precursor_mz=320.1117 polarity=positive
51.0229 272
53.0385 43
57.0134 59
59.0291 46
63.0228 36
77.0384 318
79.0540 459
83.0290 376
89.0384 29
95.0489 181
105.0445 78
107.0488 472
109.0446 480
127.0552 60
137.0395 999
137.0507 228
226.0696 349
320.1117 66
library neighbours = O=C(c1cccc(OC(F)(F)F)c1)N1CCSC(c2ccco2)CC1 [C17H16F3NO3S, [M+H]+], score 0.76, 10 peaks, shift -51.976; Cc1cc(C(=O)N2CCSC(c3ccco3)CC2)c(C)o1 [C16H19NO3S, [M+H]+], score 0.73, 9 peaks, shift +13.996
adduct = [M+H]+
neutral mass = 319.1042
formula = C17H18FNO2S
fragments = 226.0696 C11H13FNOS+, 137.0395 C8H6FO+, 109.0446 C7H6F+, 107.0488 C7H7O+, 95.0489 C6H7O+, 79.0540 C6H7+, 77.0384 C6H5+, 51.0229 C4H3+
smiles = Cc1ccc(C(=O)N2CCSC(c3ccco3)CC2)cc1F
instrument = Orbitrap ID-X, MSn scans merged into one pseudo-MS2
collision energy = merged NCE 15/20/40/60
